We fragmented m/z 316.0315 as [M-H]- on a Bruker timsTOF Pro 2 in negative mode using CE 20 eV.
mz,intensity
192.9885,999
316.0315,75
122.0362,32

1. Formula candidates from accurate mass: C15H12ClN3OS (-0.6 ppm), C9H11ClF3N3O4 (-0.8 ppm), C11H15Cl2F2NO3 (-2.9 ppm), C20H9ClFN (-6.2 ppm); 69 CHNOPSFCl formulas within 10 ppm
2. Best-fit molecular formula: C15H12ClN3OS
3. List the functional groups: amide; benzene ring; thiophene; pyrazole; aryl chloride
4. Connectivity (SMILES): Cn1cc(NC(=O)c2ccc(-c3ccc(Cl)cc3)s2)cn1
